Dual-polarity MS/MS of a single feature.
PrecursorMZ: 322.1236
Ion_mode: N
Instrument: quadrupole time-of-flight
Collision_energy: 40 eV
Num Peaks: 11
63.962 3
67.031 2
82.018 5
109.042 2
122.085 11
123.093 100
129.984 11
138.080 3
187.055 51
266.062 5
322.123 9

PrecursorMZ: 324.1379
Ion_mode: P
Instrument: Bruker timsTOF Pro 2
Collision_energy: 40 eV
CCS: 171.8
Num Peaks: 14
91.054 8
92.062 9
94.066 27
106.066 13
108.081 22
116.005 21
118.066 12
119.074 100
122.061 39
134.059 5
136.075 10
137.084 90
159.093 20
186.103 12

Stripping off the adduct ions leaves 323.1309 from 322.1236 as [M-H]-, 323.1306 from 324.1379 as [M+H]+.
Q: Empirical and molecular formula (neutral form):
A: C15H21N3O3S
Q: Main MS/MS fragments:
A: from the [M+H]+ precursor, 137.084 C8H11NO+; 122.061 C7H8NO+; 119.074 C8H9N+; 108.081 C7H10N+; 94.066 C6H8N+
Q: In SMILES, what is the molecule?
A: n1(C(C)CC)cnc(S(=O)(=O)Nc2cc(CO)ccc2C)c1
Q: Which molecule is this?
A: 1-(butan-2-yl)-N-[5-(hydroxymethyl)-2-methylphenyl]-1H-imidazole-4-sulfonamide
